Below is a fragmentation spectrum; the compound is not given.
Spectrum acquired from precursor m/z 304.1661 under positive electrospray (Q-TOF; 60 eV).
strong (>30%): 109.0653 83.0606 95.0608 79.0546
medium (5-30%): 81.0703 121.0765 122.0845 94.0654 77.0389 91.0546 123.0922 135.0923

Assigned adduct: [M+H]+. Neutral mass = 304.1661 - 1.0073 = 303.1588 Da.
A 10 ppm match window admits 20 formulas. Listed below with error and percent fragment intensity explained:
C9H21N9OS -0.5 ppm, 100%
C16H21N3O3 +1.8 ppm, 100%
C13H22FN3O4 -2.0 ppm, 100%
Candidate C16H21N3O3 preferred (+1.8 ppm, RDBE 8); candidates such as C9H21N9OS achieve the same coverage only with more heteroatom kinds.
Top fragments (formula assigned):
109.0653 C7H9O+, loss of C9H13N3O2
95.0608 C5H7N2+, loss of C11H15NO3
83.0606 C4H7N2+, loss of C12H15NO3
81.0703 C6H9+, loss of C10H13N3O3
79.0546 C6H7+, loss of C10H15N3O3
Fragmentation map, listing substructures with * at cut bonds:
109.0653 *C(C)c1ccc(C)o1
95.0608 *C(*)c1ccnn1C
83.0606 *c1ccnn1C
Structure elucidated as Cc1ccc(C(C)NC(=O)C2CCOC2c2ccnn2C)o1; its formula is C16H21N3O3.
